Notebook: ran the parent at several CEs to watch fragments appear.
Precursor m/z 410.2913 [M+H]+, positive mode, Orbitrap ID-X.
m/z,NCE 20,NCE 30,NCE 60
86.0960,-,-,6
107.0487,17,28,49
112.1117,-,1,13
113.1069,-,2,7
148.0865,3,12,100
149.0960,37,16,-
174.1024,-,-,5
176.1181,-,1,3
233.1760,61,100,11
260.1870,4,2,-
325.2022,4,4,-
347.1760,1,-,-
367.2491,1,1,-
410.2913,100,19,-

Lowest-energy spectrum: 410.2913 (C24H36N5O+) on top. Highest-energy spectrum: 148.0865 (C8H10N3+) on top.
1. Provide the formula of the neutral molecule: C24H35N5O
2. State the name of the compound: 1-(6-{[4-(PROPAN-2-YLOXY)PHENYL]METHYL}-5H,6H,7H,8H-PYRIDO[4,3-D]PYRIMIDIN-2-YL)-4-PROPYLPIPERAZINE
3. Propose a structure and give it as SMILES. N1(CCC)CCN(c2ncc3c(n2)CCN(Cc2ccc(OC(C)C)cc2)C3)CC1
